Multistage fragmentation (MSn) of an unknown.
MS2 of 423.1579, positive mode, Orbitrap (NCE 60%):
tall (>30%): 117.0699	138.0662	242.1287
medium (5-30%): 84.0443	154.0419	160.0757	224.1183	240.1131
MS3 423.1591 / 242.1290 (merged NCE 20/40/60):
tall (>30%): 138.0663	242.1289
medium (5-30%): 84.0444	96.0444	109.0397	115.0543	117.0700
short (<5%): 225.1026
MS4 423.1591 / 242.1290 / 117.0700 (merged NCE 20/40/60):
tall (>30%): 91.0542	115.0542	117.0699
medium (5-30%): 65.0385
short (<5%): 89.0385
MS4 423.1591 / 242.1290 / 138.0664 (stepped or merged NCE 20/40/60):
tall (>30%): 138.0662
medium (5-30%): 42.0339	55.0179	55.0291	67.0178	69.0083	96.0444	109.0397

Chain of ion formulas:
C23H24ClN4O2+, minus C9H8ClNO gives C14H16N3O+, minus C5H7N3O gives C9H9+
C23H24ClN4O2+, minus C9H8ClNO gives C14H16N3O+, minus C8H8 gives C6H8N3O+
{"adduct": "[M+H]+", "formula": "C23H23ClN4O2", "smiles": "Cc1ccc(NC(=O)COc2cc(C)nc(N3CCc4ccccc4C3)n2)c(Cl)c1"}
